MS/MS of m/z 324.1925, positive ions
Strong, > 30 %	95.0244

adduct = [M+H]+
candidate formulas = C9H22F5N7 (-1.4 ppm), C16H25N3O4 (+2.2 ppm), C9H22FN9O3 (+7.0 ppm), C11H23F2N7O2 (-9.0 ppm); 23 CHNOPSFCl formulas within 10 ppm
formula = C16H25N3O4
precursor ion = C16H26N3O4+
fragments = 95.0244 C4H3N2O+
groups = carboxylic acid; amide; pyrazole
smiles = CC(C)(C)n1cc(C(=O)N(CCC(=O)O)C2CCOCC2)cn1
instrument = Bruker timsTOF Pro 2
collision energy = 60 eV
ccs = 181.3
